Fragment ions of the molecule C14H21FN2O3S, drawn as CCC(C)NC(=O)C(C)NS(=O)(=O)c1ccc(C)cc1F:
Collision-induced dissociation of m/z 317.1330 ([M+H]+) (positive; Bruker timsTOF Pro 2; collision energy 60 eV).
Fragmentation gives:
173.0074:3 137.0515:3 125.0401:20 109.0454:100 97.0453:10 89.0393:5 83.0299:41 77.0393:5
Collision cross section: 173.3
